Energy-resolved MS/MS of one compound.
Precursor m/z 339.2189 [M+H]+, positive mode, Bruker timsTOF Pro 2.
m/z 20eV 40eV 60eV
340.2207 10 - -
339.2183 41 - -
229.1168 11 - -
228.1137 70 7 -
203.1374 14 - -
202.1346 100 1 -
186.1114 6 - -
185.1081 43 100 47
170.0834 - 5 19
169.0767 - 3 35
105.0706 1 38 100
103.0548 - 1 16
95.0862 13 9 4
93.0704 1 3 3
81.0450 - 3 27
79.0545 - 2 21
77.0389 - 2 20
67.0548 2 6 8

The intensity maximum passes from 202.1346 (C12H16N3+) at low energy to 105.0706 (C8H9+) at high energy.
Question: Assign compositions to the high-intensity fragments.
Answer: 228.1137 C13H14N3O+; 202.1346 C12H16N3+; 185.1081 C12H13N2+; 170.0834 C11H10N2+; 169.0767 C11H9N2+; 105.0706 C8H9+; 103.0548 C8H7+; 95.0862 C7H11+
Question: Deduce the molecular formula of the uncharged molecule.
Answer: C20H26N4O
Question: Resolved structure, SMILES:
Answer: O=C(NCc1nccn1CCc1ccccc1)NC(C1CC1)C1CC1
Question: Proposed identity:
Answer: 3-(dicyclopropylmethyl)-1-{[1-(2-phenylethyl)-1H-imidazol-2-yl]methyl}urea
